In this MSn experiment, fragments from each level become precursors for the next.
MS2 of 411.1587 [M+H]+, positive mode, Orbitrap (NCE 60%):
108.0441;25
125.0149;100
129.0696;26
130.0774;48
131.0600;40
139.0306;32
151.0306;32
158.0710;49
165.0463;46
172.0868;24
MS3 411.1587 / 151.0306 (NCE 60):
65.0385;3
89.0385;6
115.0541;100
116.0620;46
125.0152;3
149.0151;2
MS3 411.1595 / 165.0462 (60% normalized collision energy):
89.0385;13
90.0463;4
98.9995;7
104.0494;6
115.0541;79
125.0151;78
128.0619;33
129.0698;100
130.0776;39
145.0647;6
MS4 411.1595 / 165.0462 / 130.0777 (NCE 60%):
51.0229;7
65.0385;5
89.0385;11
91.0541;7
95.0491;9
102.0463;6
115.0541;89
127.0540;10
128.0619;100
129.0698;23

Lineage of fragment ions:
C22H24ClN4O2+, minus C13H16N4O2 gives C9H8Cl+
C22H24ClN4O2+, minus C12H14N4O2 gives C10H10Cl+, minus Cl gives C10H10+
1. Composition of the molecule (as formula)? C22H23ClN4O2
2. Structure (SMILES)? Cc1nccn1-c1ncccc1CNC(=O)C1(c2ccccc2Cl)CCOCC1
